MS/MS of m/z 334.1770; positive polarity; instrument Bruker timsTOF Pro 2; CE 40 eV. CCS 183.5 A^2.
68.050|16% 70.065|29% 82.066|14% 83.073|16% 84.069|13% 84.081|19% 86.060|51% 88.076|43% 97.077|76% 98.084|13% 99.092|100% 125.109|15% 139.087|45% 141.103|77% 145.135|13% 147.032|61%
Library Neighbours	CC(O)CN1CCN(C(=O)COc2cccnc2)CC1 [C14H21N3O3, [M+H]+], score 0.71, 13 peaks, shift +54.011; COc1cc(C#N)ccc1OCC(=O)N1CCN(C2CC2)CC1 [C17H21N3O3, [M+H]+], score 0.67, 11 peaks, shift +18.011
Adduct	[M+H]+
Candidate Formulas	C17H23N3O4 (+2.6 ppm), C16H28ClNO4 (-2.9 ppm), C12H24ClN7O2 (+5.2 ppm), C14H24F5NO2 (-9.0 ppm), C15H22F3N3O2 (+9.9 ppm); 33 CHNOPSFCl formulas within 10 ppm
Formula	C17H23N3O4
Groups	amide; alcohol; methoxy; tertiary amine; nitrile; benzene ring; piperazine
Smiles	COc1cc(C#N)ccc1OCC(=O)N1CCN(CC(C)O)CC1
